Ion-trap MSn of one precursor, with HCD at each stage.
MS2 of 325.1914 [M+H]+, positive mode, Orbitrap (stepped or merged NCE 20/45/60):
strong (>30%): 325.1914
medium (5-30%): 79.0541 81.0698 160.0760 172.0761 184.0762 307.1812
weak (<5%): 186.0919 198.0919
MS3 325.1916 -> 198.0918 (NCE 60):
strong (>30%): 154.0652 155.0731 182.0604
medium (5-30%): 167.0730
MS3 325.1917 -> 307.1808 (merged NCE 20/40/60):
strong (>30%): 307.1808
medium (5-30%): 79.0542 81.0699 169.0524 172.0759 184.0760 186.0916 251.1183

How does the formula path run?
C20H25N2O2+ -(C7H13NO)-> C13H12NO+
C20H25N2O2+ -(H2O)-> C20H23N2O+
Q: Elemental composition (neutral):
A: C20H24N2O2
Q: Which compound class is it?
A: Alkaloids and derivatives > Cinchona alkaloids
Q: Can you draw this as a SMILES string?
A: C=CC1CN2CCC1CC2C(O)c1ccnc2ccc(OC)cc12
Q: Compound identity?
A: 6'-Methoxycinchonan-9-ol
Q: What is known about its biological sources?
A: Cinchona calisaya, Cinchona pubescens, Cinchona officinalis and others
